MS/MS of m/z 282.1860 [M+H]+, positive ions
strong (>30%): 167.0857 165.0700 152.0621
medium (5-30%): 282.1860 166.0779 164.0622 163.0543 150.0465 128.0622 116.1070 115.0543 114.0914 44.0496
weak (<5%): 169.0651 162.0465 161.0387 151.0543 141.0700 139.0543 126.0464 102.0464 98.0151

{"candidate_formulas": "C16H24FNO2 (-1.4 ppm), C11H25ClFN5 (+1.7 ppm), C19H23NO (+2.7 ppm); 5 CHNOPSFCl formulas within 5 ppm", "formula": "C19H23NO", "class": "Benzenoids > Benzene and substituted derivatives > Diphenylmethanes", "smiles": "CN1CCC(OC(c2ccccc2)c2ccccc2)CC1", "name": "diphenylpyraline", "instrument": "Orbitrap ID-X, MSn scans merged into one pseudo-MS2", "collision_energy": "stepped or merged NCE 20/40/45/60"}
